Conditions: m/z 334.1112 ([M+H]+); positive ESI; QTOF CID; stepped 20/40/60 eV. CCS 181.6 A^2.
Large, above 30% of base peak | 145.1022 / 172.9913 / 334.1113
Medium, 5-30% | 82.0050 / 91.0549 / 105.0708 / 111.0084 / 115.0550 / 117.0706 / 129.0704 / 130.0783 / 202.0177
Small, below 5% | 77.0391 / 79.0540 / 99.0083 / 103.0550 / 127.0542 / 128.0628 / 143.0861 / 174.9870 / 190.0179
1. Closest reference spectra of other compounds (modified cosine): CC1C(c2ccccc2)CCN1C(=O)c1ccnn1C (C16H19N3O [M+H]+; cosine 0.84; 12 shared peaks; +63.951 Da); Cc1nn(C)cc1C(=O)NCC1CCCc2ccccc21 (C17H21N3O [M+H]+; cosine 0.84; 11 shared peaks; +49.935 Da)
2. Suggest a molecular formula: C17H19NO4S
3. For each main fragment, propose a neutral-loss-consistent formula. 172.9913 C6H5O4S+; 145.1022 C11H13+; 117.0706 C9H9+
4. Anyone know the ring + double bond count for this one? 9
5. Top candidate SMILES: CS(=O)(=O)c1ccc(C(=O)N2CCC(c3ccccc3)C2C)o1
6. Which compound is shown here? 1-(5-methanesulfonylfuran-2-carbonyl)-2-methyl-3-phenylpyrrolidine
